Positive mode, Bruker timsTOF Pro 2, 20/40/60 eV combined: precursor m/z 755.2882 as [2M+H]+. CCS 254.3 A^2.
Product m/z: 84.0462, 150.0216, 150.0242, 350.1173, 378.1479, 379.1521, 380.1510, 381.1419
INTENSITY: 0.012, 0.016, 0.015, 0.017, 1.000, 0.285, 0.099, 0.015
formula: C18H23N3O4S
smiles: CS(=O)(=O)N1CCOC(c2nnc(C3(Cc4ccccc4)CCC3)o2)C1
